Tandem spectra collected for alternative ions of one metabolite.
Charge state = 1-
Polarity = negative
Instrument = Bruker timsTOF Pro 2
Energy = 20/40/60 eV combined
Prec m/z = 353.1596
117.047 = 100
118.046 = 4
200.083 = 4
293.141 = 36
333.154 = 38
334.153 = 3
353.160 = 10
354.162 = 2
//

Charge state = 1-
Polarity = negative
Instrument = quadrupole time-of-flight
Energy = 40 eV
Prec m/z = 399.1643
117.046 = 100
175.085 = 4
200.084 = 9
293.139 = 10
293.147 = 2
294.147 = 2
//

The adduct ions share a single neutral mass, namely 354.1669 from 353.1596 as [M-H]-, 354.1661 from 399.1643 as [M+HCOO]-.
{"formula": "C17H21F3N4O", "fragments": "from the [M+HCOO]- precursor, 117.046 C7H5N2-", "smiles": "c1nc2ccccc2n1CCCNC(=O)N1CCCC(C(F)(F)F)C1", "name": "N-[3-(1H-1,3-benzodiazol-1-yl)propyl]-3-(trifluoromethyl)piperidine-1-carboxamide"}
